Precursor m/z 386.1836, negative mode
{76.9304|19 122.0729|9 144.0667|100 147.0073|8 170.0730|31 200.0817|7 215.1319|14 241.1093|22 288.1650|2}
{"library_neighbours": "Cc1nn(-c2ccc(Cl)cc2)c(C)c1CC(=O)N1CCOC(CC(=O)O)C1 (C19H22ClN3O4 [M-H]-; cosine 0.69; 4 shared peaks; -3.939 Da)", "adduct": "[M-H]-", "formula": "C19H25N5O4", "smiles": "Cc1cc(C)nc(-n2nc(C)c(CC(=O)N3CCOC(CC(=O)O)C3)c2C)n1", "instrument": "Bruker timsTOF Pro 2", "collision_energy": "40 eV", "ccs": "210.6"}
